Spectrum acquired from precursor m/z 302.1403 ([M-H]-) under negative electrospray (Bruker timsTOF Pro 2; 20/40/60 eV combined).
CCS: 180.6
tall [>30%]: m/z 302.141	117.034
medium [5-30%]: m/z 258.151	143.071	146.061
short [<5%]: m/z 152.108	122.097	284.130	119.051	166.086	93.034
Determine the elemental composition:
C17H21NO4
Please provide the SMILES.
C1COCCC1C(CNCc1cc2ccccc2o1)C(=O)O
